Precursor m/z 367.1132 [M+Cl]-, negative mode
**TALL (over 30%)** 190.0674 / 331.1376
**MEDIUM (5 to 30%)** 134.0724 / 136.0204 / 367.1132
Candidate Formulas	C13H27Cl2FN2O2 (+1.3 ppm), C17H18F2N4O (-3.2 ppm), C11H26ClFN4O2S (-3.3 ppm), C10H23F2N4O4P (+3.9 ppm), C19H21FO4 (+4.2 ppm); 26 CHNOPSFCl formulas within 5 ppm
Formula	C17H18F2N4O
Fragments	331.1376 C17H17F2N4O-; 190.0674 C11H9FNO-; 136.0204 C7H3FNO-; 134.0724 C7H8N3-
Name	N-(2,4-difluorophenyl)-1-(6-methylpyridazin-3-yl)piperidine-3-carboxamide
Smiles	Cc1ccc(N2CCCC(C(=O)Nc3ccc(F)cc3F)C2)nn1
Instrument	Orbitrap ID-X
Collision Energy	NCE 15/20/60 merged
